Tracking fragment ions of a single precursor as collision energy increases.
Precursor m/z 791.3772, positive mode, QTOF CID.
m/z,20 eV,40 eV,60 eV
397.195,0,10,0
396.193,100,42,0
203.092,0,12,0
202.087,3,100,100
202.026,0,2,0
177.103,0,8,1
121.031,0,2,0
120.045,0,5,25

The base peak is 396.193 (C22H26N3O4+) when the collision energy is low and 202.087 (C12H12NO2+) when it is high.
1. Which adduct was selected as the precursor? [2M+H]+
2. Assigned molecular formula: C22H25N3O4
3. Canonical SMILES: CC1CC1C(=O)Nc1ccc(C(=O)NC2CCN(C(=O)c3ccco3)CC2)cc1
